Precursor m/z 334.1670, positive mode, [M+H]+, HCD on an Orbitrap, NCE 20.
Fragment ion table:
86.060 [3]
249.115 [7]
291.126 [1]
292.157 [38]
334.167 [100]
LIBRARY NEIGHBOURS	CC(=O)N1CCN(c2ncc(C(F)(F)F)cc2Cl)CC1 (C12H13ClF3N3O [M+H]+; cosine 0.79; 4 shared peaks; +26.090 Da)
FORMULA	C16H20FN5O2
RDBE	9
SMILES	c1c(-c2noc(C(C)(C)F)n2)ccnc1N1CCN(C(C)=O)CC1
